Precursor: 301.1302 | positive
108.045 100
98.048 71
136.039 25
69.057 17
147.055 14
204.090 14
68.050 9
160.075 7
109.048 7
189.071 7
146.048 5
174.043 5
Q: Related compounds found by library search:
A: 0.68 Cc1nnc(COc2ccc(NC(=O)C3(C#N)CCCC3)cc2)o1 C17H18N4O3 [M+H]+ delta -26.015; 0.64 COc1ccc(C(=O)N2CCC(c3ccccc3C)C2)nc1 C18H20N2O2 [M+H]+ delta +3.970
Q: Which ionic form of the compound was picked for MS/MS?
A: [M+H]+
Q: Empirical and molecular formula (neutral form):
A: C15H16N4O3
Q: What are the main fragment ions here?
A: 147.055 C8H7N2O+, 136.039 C7H6NO2+, 108.045 C6H6NO+, 98.048 C4H6N2O+, 69.057 C4H7N+
Q: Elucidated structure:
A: Cc1nnc(COc2ccc(NC(=O)C(C)(C)C#N)cc2)o1
Q: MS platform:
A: Bruker timsTOF Pro 2
Q: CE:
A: 40 eV
Q: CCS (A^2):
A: 167.5
